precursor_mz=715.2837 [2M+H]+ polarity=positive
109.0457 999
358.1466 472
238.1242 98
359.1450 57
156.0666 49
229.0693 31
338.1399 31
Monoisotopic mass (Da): 357.1376
Elemental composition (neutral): C20H20FNO4
PRECURSOR_FORMULA: C40H41F2N2O8+
Deduced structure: O=C(O)C1CCN(C(=O)c2ccccc2OCc2ccc(F)cc2)CC1
Instrument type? Bruker timsTOF Pro 2
Energy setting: 40 eV
CCS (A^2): 259.1
